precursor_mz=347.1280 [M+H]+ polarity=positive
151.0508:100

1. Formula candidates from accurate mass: C17H19ClN4O2 (+3.1 ppm), C23H19FS (+4.5 ppm), C16H20F2O6 (-6.0 ppm), C10H24FN4O4PS (-9.4 ppm); 88 CHNOPSFCl formulas within 10 ppm
2. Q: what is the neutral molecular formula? C17H19ClN4O2
3. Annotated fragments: 151.0508 C7H7N2O2+
4. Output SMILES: O=C(c1cc2n(n1)CCCO2)N1CCN(c2ccc(Cl)cc2)CC1
5. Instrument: Bruker timsTOF Pro 2
6. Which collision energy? 40 eV
7. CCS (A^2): 185.6
